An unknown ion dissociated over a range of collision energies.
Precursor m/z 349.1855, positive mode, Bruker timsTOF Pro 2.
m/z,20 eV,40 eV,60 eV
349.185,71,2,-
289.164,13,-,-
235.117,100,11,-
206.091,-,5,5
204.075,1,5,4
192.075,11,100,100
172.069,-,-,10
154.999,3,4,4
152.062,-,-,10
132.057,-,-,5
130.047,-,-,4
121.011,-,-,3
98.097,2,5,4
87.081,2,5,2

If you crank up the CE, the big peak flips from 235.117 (C9H14F3N4+) to 192.075 (C7H9F3N3+).
- The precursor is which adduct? [M+H]+
- Propose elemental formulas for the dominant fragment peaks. 289.164 C13H20F3N4+; 235.117 C9H14F3N4+; 192.075 C7H9F3N3+; 152.062 C7H7FN3+
- Elemental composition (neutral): C15H23F3N4O2
- What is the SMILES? CCCC(OC)C(=O)N(C)Cc1nnc2n1CC(C(F)(F)F)CC2
